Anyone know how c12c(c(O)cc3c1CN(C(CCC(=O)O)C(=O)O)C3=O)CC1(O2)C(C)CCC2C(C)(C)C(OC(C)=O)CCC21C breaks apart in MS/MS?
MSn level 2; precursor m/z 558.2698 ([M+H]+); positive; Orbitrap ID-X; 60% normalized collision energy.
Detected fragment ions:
mzs <- c(95.0853, 107.0853, 121.1009, 135.1168, 147.1170, 175.1483, 178.0499, 187.0756, 188.0709, 189.1639, 191.1796, 216.0660, 218.0816, 254.0818, 256.0972, 268.0974, 300.0877, 338.1762, 406.2392, 466.2607)
intensities <- c(9.0, 5.1, 6.3, 6.3, 5.4, 7.8, 4.4, 7.2, 9.0, 10.8, 7.7, 100.0, 10.2, 7.3, 13.4, 5.4, 4.7, 5.1, 24.2, 4.4)
